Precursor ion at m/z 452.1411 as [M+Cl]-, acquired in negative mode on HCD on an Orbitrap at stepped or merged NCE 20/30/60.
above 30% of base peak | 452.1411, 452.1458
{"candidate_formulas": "C19H29FNO6P (+0.1 ppm), C21H27N3O4S (-1.3 ppm), C21H24F5NO2 (-2.4 ppm); 64 CHNOPSFCl formulas within 5 ppm", "formula": "C21H27N3O4S"}
